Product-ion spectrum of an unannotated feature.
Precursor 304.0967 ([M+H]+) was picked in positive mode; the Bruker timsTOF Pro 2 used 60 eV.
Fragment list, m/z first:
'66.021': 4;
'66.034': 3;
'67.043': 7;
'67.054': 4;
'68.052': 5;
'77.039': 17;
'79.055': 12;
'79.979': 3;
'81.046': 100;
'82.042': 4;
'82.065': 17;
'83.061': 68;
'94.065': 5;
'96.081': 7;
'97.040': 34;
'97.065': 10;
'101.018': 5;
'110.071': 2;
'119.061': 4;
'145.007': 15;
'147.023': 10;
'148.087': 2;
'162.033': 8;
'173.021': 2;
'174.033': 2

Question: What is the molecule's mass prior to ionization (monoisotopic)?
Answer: 303.0889
Question: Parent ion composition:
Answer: C11H18N3O5S+
Question: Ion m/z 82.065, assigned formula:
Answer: C5H8N+
Question: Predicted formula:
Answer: C11H17N3O5S
Question: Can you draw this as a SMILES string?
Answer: Cn1nccc1S(=O)(=O)NC(C(=O)O)C1CCOCC1
